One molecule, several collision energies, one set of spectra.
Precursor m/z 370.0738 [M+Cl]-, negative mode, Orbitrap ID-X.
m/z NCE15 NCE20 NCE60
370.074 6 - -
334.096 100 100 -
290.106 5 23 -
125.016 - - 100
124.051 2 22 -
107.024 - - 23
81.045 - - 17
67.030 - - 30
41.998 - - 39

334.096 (C16H17ClN3O3-) rules the low-energy spectrum, and 125.016 (C7H6Cl-) rules the high-energy one.
Major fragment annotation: 334.096 C16H17ClN3O3-; 290.106 C15H17ClN3O-; 125.016 C7H6Cl-; 124.051 C5H6N3O-; 107.024 C5H3N2O-; 81.045 C4H5N2-; 67.030 C3H3N2-; 41.998 CNO-. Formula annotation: C16H18ClN3O3. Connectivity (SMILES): CC(C)(Cc1ccccc1Cl)NC(=O)Cn1ccc(C(=O)O)n1.
